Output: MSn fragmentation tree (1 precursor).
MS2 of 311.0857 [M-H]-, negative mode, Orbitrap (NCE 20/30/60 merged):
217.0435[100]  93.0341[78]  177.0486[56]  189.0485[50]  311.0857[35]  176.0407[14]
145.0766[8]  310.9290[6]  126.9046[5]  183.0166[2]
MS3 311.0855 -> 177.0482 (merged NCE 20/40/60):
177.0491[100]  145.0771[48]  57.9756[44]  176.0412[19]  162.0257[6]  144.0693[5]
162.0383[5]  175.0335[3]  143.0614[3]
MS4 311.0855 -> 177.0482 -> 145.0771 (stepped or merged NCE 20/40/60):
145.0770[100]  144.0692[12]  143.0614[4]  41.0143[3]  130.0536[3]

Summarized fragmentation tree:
C17H15N2O2S- -(C8H6O2)-> C9H9N2S- -(S)-> C9H9N2-
Question: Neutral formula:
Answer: C17H16N2O2S
Question: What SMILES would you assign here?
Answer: Cc1cc2nc(SCC(=O)c3ccc(O)cc3)[nH]c2cc1C
